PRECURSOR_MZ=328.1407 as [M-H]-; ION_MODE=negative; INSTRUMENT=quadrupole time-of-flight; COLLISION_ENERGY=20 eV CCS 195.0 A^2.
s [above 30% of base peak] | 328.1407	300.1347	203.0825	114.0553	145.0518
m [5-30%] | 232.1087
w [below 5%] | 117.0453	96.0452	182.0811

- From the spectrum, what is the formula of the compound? C16H19N5O3
- What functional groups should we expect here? carboxylic acid; amide; benzene ring; pyrrolidine
- Compound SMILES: O=C(O)C1CCN(C(=O)CCCn2nnc(-c3ccccc3)n2)C1
